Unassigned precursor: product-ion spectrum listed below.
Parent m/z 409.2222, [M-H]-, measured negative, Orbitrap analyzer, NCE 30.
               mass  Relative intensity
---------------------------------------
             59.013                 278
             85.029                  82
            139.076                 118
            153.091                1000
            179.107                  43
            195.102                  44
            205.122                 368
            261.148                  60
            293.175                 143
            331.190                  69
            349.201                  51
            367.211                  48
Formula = C22H34O7
Smiles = C=CC1(C)CC(=O)C2(O)C(C)(O1)C(O)C(OC(C)=O)C1C(C)(C)CCC(O)C12C
Name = Isoforskolin
